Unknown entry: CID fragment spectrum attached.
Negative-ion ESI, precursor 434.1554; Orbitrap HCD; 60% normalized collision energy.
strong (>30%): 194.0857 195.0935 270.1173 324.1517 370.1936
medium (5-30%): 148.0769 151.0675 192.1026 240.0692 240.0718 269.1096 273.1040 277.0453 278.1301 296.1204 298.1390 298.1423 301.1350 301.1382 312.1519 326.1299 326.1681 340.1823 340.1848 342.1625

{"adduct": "[M-H]-", "neutral_mass": "435.1628", "fragments": "277.0453 C13H10FN2O2S-; 240.0692 C11H14NO3S-; 195.0935 C10H12FN2O-; 151.0675 C8H8FN2-; 148.0769 C9H10NO-", "formula": "C21H26FN3O4S", "smiles": "C(C)N(CC)C(=O)c1ccc(S(=O)(=O)Nc2cc(F)cc(N3CCOCC3)c2)cc1"}
